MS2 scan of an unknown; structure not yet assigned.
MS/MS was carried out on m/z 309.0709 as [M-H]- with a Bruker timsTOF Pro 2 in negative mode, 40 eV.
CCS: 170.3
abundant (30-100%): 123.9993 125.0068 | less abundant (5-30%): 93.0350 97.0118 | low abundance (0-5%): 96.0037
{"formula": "C17H14N2O2S", "smiles": "N#Cc1ccc(N2CCC(Sc3ccccc3O)C2=O)cc1"}
